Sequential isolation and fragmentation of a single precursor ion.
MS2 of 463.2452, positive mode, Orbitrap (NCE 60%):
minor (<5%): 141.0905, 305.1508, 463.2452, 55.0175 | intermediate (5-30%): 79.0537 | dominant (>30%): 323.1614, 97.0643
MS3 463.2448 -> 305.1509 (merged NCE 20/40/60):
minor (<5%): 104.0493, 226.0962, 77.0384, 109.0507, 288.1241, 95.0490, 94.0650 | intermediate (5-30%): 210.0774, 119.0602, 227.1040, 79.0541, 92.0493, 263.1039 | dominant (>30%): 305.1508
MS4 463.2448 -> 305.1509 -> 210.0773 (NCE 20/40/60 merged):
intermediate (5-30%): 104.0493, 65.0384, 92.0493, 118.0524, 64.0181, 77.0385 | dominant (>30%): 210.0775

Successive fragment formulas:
C25H31N6O3+ -(C8H14O3)-> C17H17N6+ -(C6H9N)-> C11H8N5+
What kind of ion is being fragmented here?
[M+H]+
Suggest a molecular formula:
C25H30N6O3
Elucidated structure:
Nc1ccc(-c2nc(N3CC4CCC(C3)O4)c3cnn(C4CCC5(CC4)OCCO5)c3n2)cc1
